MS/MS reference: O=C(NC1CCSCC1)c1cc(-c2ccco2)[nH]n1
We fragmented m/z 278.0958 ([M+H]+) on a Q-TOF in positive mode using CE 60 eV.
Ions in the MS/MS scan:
major, over 30% at m/z 105.034 106.030 161.036.
moderate, 5 to 30% at m/z 77.040 78.035 101.043 105.046 133.040.
minor, up to 5% at m/z 63.024 65.040 81.035 93.020 107.025 120.046.
CCS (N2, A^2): 166.5
